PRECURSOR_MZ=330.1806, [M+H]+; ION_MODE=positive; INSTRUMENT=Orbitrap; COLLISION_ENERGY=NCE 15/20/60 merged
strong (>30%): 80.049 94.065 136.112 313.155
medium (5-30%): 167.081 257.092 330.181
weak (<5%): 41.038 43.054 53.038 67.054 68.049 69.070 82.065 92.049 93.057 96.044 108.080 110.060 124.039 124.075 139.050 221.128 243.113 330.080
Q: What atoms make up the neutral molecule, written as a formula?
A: C18H23N3O3
Q: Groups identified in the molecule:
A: amide; methoxy; benzene ring
Q: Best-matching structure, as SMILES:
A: COc1ccc(C(N)=O)cc1NC(=O)C(CC(C)C)n1cccc1
